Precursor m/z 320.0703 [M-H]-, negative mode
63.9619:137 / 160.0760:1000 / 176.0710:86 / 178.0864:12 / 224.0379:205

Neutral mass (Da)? 321.0783. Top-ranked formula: C14H15N3O4S. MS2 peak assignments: 224.0379 C10H10NO3S-, 160.0760 C10H10NO-, 63.9619 O2S-. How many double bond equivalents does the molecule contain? 9. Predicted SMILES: Cc1cc(NS(=O)(=O)c2ccc(N3CCCC3=O)cc2)no1. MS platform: Orbitrap ID-X. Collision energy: 60% (normalized).
